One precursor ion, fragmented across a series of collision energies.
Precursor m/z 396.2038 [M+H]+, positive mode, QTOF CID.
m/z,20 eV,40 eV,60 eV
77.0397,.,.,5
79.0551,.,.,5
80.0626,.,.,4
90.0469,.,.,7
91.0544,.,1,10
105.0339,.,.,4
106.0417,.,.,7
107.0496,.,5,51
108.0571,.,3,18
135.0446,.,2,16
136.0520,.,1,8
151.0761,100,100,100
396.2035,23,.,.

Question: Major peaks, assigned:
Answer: 151.0761 C9H11O2+; 135.0446 C8H7O2+; 108.0571 C5H6N3+; 107.0496 C7H7O+
Question: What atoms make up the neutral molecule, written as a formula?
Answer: C21H25N5O3
Question: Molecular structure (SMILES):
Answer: COc1ccc(Cn2ncc(C)c2NC(=O)c2cc(N(C)C)ccn2)cc1OC
Question: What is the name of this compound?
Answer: N-{1-[(3,4-dimethoxyphenyl)methyl]-4-methyl-1H-pyrazol-5-yl}-4-(dimethylamino)pyridine-2-carboxamide
